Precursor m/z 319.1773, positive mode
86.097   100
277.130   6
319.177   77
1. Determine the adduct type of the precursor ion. [M+H]+
2. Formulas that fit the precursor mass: C11H25F3N4OS (-0.3 ppm), C9H22N10OS (+0.5 ppm), C13H23FN4O4 (-1.0 ppm), C16H22N4O3 (+2.6 ppm), C14H24F2N4S (+3.3 ppm); 23 CHNOPSFCl formulas within 10 ppm
3. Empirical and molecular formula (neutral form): C16H22N4O3
4. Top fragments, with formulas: 277.130 C13H17N4O3+; 86.097 C5H12N+
5. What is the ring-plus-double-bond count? 8
6. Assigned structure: c1cc(OCc2nc(C)no2)ccc1NC(=O)CN(C)C(C)C
7. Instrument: Bruker timsTOF Pro 2
8. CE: 20/40/60 eV combined
9. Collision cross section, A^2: 177.8
